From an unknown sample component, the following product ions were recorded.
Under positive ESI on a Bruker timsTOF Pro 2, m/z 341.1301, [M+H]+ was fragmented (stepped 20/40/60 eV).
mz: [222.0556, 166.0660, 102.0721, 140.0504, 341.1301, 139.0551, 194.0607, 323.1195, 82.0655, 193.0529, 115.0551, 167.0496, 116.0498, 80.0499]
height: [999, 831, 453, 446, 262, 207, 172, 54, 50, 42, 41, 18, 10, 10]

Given [M+H]+, one obtains M = 341.1301 - 1.0073 = 340.1228 Da.
Taking C19H17FN2O3 from the 72 candidates at 10 ppm (+1.5 ppm error, RDBE 12).
Major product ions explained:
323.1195 C19H16FN2O2+, loss of water (H2O)
222.0556 C11H9FNO3+, loss of C8H9N
194.0607 C10H9FNO2+, loss of C9H9NO
166.0660 C9H9FNO+, loss of C10H9NO2
102.0721 C5H9FN+, loss of C14H9NO3
Suggested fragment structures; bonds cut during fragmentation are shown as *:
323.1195 *CC1CC(F)CN1C(=O)c1cccc(Oc2ccc(C#N)cc2)c1
102.0721 *CC1CC(F)CN1*
The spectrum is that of 4-{3-[(2S,4S)-4-fluoro-2-(hydroxymethyl)pyrrolidine-1-carbonyl]phenoxy}benzonitrile, C19H17FN2O3, SMILES N#Cc1ccc(Oc2cccc(C(=O)N3CC(F)CC3CO)c2)cc1.
Be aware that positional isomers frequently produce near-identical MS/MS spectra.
